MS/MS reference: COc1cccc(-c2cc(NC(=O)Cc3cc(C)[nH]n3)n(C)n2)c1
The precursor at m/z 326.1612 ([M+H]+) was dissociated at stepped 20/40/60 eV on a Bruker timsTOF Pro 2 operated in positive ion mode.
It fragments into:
95.0606:445[C5H7N2+] 161.0952:175 187.0763:159 189.0902:221 204.1137:999[C11H14N3O+] 215.0692:184[C11H9N3O2+] 230.0930:526[C12H12N3O2+] 326.1620:922[C17H20N5O2+]
CCS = 185.1
